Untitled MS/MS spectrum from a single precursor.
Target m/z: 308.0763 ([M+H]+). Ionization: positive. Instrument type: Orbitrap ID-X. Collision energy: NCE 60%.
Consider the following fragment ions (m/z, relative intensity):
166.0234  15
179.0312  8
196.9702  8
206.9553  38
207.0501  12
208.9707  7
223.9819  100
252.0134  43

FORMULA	C14H18BrN3
SMILES	c1nc(N(CC)CCCC)c2cc(Br)ccc2n1
